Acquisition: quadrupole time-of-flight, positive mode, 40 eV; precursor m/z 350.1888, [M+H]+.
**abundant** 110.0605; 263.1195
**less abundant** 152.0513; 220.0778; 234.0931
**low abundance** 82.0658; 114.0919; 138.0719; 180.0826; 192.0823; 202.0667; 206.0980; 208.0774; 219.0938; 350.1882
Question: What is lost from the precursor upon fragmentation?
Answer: C4H9NO (morpholine) to 263.1195
Question: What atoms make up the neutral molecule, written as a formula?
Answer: C18H24FN3O3
Question: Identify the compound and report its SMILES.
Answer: CN(C(=O)C1CC(=O)N(CCN2CCOCC2)C1)c1ccc(F)cc1
Question: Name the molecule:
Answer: N-(4-fluorophenyl)-N-methyl-1-[2-(morpholin-4-yl)ethyl]-5-oxopyrrolidine-3-carboxamide
